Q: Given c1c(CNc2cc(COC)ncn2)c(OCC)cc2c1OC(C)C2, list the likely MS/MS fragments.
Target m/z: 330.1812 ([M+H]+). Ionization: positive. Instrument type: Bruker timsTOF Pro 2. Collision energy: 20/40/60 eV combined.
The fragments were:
peak_mz: 77.0392, 79.0549, 91.0548, 93.0704, 103.0548, 105.0702, 107.0860, 117.0702, 119.0495, 119.0859, 121.0650, 133.0650, 135.0807, 140.0821, 147.0808, 149.0600, 163.0756, 163.1122, 191.1069, 330.1816
INTENSITY: 0.07, 0.04, 0.32, 0.03, 0.05, 0.06, 0.04, 0.06, 0.10, 0.08, 0.09, 0.04, 0.06, 0.21, 0.36, 0.06, 0.17, 0.10, 0.72, 1.00
Ion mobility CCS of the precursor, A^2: 187.6
